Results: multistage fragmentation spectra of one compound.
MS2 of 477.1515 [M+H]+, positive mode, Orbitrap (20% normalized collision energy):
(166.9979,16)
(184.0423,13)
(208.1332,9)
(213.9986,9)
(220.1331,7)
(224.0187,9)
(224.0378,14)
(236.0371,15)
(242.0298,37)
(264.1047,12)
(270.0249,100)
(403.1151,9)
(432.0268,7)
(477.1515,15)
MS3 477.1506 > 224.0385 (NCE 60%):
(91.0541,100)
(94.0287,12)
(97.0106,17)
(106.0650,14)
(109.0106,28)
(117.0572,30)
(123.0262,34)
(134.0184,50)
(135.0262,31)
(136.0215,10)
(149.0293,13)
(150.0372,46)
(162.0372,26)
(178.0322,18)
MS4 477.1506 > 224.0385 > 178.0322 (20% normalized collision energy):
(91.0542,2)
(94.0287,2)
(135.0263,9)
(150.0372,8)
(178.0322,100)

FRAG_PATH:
C23H29N2O5S2+ -(C13H19NO2S)-> C10H10NO3S+ -(CH2O2)-> C9H8NOS+
Neutral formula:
C23H28N2O5S2
Identified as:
Temocapril
Please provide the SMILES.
CCOC(=O)C(CCc1ccccc1)NC1CSC(c2cccs2)CN(CC(=O)O)C1=O
